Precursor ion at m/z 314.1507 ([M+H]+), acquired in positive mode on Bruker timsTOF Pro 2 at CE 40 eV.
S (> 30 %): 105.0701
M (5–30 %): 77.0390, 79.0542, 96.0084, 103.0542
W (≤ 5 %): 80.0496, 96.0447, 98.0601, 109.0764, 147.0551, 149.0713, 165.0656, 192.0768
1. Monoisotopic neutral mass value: 313.1426
2. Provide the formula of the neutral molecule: C17H19N3O3
3. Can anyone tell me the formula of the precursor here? C17H20N3O3+
4. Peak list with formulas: 192.0768 C9H10N3O2+; 105.0701 C8H9+; 103.0542 C8H7+; 96.0084 C4H2NO2+; 79.0542 C6H7+; 77.0390 C6H5+
5. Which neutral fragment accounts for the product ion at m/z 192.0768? C8H10O
6. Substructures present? amide; lactam; benzene ring
7. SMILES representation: c1ccccc1CCN1CC(CNC(=O)c2ccon2)CC1=O
